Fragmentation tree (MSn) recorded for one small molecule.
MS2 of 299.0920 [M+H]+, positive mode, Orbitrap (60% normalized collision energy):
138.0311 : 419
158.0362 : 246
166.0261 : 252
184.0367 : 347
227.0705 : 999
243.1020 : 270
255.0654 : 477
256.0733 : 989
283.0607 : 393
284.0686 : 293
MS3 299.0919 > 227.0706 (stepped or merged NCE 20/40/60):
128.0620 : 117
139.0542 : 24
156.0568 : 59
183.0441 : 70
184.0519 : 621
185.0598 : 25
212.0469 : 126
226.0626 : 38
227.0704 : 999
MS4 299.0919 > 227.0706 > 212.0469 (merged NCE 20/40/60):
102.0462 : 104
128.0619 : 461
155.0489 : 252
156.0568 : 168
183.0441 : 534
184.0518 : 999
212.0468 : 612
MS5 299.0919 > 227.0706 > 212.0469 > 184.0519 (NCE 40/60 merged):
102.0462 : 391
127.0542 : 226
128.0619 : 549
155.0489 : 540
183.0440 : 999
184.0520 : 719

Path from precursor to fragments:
C17H15O5+ -(C3H4O2)-> C14H11O3+ -(CH3)-> C13H8O3+ -(CO)-> C12H8O2+
Formula: C17H14O5
Class: Isoflavonoids
Name: 5-Hydroxy-4',7-dimethoxyisoflavone
Smiles: COc1ccc(-c2coc3cc(OC)cc(O)c3c2=O)cc1
